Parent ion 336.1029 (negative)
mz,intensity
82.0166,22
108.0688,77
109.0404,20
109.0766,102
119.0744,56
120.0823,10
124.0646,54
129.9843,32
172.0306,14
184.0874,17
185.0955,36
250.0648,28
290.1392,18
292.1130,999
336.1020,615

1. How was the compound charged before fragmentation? [M-H]-
2. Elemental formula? C15H19N3O4S
3. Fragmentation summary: 292.1130 C14H18N3O2S-; 129.9843 C3H2N2O2S-; 119.0744 C8H9N-; 109.0766 C6H9N2-
4. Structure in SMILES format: S(=O)(=O)(Nc1cc(C)cc(C)c1C(=O)O)c1cn(C(C)C)cn1
5. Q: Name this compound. 2,4-dimethyl-6-[1-(propan-2-yl)-1H-imidazole-4-sulfonamido]benzoic acid
6. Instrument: Bruker timsTOF Pro 2
7. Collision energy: stepped 20/40/60 eV
8. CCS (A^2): 174.9
